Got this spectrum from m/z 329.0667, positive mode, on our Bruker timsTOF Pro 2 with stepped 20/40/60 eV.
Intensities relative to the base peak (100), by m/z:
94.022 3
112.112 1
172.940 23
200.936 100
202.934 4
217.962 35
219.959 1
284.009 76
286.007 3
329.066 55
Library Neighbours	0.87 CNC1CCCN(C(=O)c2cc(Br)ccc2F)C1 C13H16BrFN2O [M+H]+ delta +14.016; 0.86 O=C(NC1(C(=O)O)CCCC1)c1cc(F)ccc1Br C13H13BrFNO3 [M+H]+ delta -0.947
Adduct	[M+H]+
Formula	C14H18BrFN2O
Precursor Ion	C14H19BrFN2O+
Fragments	284.009 C12H12BrFNO+; 217.962 C7H6BrFNO+; 200.936 C7H3BrFO+; 172.940 C6H3BrF+; 94.022 C6H3F+
Smiles	CN(C)C1CCCC1NC(=O)c1cc(Br)ccc1F
